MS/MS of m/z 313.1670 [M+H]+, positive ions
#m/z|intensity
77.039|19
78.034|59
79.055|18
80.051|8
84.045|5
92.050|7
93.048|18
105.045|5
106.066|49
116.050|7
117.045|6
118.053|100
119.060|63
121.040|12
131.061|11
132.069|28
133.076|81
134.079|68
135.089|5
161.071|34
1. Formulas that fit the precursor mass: C11H26Cl2N6 (+0.4 ppm), C13H28O6S (-3.0 ppm), C17H20N4O2 (+3.5 ppm), C10H25FN6S2 (+10.0 ppm); 31 CHNOPSFCl formulas within 10 ppm
2. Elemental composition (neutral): C17H20N4O2
3. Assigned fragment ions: 133.076 C8H9N2+; 119.060 C7H7N2+; 118.053 C7H6N2+; 106.066 C7H8N+; 78.034 C5H4N+
4. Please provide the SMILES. Cc1cc(C2CCCN2C(=O)c2ccc(NC3CC3)nc2)on1
5. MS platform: Bruker timsTOF Pro 2
6. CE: 60 eV
7. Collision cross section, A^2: 174.7
